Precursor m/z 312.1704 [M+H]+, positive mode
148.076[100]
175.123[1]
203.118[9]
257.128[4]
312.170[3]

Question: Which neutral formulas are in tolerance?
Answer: C18H21N3O2 (-0.8 ppm), C10H25N5O4S (+1.3 ppm), C10H23ClFN7O (-1.7 ppm), C13H21F4N3O (+3.4 ppm), C15H22FN3O3 (-4.5 ppm); 13 CHNOPSFCl formulas within 5 ppm
Question: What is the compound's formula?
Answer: C18H21N3O2
Question: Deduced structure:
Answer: Cc1cc(OC2CN(C(=O)c3cccc(N(C)C)c3)C2)ccn1
Question: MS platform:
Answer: Orbitrap ID-X
Question: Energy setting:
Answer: NCE 20%
